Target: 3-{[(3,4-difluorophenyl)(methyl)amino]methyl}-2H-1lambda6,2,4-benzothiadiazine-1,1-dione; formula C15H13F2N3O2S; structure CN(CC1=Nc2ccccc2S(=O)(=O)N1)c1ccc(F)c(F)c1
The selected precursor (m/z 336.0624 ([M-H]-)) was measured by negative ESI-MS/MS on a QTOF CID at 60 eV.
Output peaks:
90.0356:5 92.0503:9 107.0381:16 115.0302:8[C7H3N2-] 116.0378:3[C7H4N2-] 117.0458:52[C7H5N2-] 120.9997:4[C6H3NS-] 122.0069:8[C6H4NS-] 130.0538:100[C8H6N2-] 132.0332:9 139.0101:4 150.0022:12[C7H4NOS-] 165.9965:7[C7H4NO2S-] 181.0076:4[C7H5N2O2S-] 194.0153:74 229.0590:4
CCS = 172.5
